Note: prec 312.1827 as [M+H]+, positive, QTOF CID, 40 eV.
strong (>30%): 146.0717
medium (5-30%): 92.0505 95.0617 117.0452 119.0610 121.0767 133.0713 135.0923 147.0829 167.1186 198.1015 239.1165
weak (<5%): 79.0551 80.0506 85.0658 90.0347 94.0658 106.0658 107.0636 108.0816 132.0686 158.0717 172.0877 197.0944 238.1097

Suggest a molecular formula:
C17H21N5O
Moieties:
methoxy; aniline nitrogen; nitrile; pyridine; pyrrolidine; pyrazole
Name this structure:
2-[(3S,4R)-3-(methoxymethyl)-4-(1-methyl-1H-pyrazol-4-yl)pyrrolidin-1-yl]-6-methylpyridine-3-carbonitrile
Propose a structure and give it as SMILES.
c1cc(C)nc(N2CC(COC)C(c3cnn(C)c3)C2)c1C#N
